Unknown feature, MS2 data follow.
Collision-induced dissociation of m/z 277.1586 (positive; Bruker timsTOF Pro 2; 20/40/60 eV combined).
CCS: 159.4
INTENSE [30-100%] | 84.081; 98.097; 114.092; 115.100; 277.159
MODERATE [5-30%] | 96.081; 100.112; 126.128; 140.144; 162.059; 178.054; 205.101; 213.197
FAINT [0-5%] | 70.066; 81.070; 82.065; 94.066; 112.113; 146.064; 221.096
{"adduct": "[M+H]+", "formula": "C12H24N2O3S", "name": "1-[(2,2-dimethylmorpholin-4-yl)sulfonyl]azepane", "smiles": "CC1(C)CN(S(=O)(=O)N2CCCCCC2)CCO1"}
